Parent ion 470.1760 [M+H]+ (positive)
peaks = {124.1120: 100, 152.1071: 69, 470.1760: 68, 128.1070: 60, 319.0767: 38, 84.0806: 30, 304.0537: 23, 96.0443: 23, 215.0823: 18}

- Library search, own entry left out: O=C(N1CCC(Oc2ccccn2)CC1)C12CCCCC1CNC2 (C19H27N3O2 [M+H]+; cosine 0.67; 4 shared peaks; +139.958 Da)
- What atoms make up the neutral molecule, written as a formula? C24H25ClFN5O2
- Class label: Diazanaphthalenes / Benzodiazines
- What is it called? Dacomitinib
- Proposed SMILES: COc1cc2ncnc(Nc3ccc(F)c(Cl)c3)c2cc1NC(=O)C=CCN1CCCCC1
- Instrument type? Orbitrap ID-X
- Energy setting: NCE 20/45/60 merged
